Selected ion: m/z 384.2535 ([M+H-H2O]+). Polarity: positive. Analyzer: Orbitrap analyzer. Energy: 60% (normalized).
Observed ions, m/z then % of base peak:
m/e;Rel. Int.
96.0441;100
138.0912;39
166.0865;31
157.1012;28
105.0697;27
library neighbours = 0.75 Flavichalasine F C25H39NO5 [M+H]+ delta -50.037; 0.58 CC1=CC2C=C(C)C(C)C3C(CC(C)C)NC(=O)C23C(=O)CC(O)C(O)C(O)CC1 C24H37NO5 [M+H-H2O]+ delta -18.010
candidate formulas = C24H35NO4 (+0.4 ppm), C19H35F4NO3 (+3.7 ppm), C14H37Cl2N9 (+4.7 ppm); 19 CHNOPSFCl formulas within 5 ppm
formula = C24H35NO4
precursor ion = C24H34NO3+
fragments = 96.0441 C5H6NO+
class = Aspochalasins
np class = Alkaloids; Pseudoalkaloids; Cytochalasan alkaloids
smiles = CC1=CC2C=C(C)C(C)C3C(CC(C)C)NC(=O)C23C(=O)C=CC(O)C(O)CC1
name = Aspochalasin D
reported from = Aspergillus microcysticus, Aspergillus flavipes, Aspergillus neoniveus
